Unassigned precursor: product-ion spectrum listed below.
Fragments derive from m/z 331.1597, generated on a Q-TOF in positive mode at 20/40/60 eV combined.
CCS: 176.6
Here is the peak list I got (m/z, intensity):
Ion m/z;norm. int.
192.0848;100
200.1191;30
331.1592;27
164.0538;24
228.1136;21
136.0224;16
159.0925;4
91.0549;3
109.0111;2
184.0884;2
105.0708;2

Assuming [M+H]+, subtracting the adduct gives 331.1597 - 1.0073 = 330.1524 Da for the neutral.
Mass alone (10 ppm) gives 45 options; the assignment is C17H22N4OS, error +3.0 ppm, RDBE 9.
Proposed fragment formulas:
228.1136 C13H14N3O+, loss of C4H9NS
200.1191 C12H14N3+, loss of C5H9NOS
192.0848 C11H14NS+, loss of C6H9N3O
164.0538 C9H10NS+, loss of C8H13N3O
159.0925 C10H11N2+, loss of C7H12N2OS
91.0549 C7H7+, loss of C10H16N4OS; benzyl/tropylium
Bond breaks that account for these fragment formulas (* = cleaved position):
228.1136 *C(C(=O)Nc1cc(C)nn1C)c1ccccc1
192.0848 *C(c1ccccc1)N1CCSCC1
91.0549 *C(*)c1ccccc1
The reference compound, Cc1cc(NC(=O)C(c2ccccc2)N2CCSCC2)n(C)n1, has the formula C17H22N4OS.
